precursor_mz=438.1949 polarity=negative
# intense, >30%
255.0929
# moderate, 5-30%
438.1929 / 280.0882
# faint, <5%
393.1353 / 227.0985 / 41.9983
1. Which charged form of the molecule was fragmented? [M-H]-
2. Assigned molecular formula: C23H26FN5O3
3. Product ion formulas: 41.9983 CNO-
4. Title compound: Vorolanib
5. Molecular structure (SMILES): Cc1[nH]c(C=C2C(=O)Nc3ccc(F)cc32)c(C)c1C(=O)NC1CCN(C(=O)N(C)C)C1
6. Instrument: Orbitrap ID-X
7. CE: NCE 45%
